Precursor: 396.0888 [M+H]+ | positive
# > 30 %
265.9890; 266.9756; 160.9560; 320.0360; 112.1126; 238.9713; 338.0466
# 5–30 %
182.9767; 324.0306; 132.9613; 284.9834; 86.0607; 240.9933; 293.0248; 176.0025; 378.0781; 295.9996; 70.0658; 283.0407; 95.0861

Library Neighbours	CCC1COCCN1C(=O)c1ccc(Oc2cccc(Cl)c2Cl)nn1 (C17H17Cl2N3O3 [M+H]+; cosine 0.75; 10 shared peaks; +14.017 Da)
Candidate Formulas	C11H23FNO9PS (0.0 ppm), C16H17F4NO4S (+0.2 ppm), C18H19Cl2N3O3 (+3.0 ppm), C11H21ClF3N5OS2 (-3.3 ppm), C11H18ClN7O5S (+9.3 ppm); 175 CHNOPSFCl formulas within 10 ppm
Formula	C18H19Cl2N3O3
Groups	amide, benzene ring, morpholine, aryl chloride
Smiles	CC1COC(C)(C)CN1C(=O)c1ccc(Oc2cccc(Cl)c2Cl)nn1
Instrument	Bruker timsTOF Pro 2
Collision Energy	40 eV
Ccs	194.7
